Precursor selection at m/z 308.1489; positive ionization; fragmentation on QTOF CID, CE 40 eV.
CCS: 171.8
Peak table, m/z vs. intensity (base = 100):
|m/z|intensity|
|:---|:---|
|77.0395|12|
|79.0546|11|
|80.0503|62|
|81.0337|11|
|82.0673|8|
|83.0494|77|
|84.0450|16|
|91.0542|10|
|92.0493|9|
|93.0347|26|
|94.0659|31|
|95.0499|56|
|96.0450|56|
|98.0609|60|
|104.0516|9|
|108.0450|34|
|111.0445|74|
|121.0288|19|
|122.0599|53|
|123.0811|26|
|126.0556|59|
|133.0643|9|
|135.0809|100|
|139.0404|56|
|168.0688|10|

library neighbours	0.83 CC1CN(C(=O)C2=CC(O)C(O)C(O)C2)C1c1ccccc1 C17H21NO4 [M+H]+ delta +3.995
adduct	[M+H]+
candidate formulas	C16H21NO5 (-1.1 ppm), C17H25NS2 (-4.0 ppm), C9H21ClF3N5O (+9.6 ppm); 25 CHNOPSFCl formulas within 10 ppm
formula	C16H21NO5
precursor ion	C16H22NO5+
smiles	CC1(C)CN(C(=O)C2=CC(O)C(O)C(O)C2)C1c1ccco1
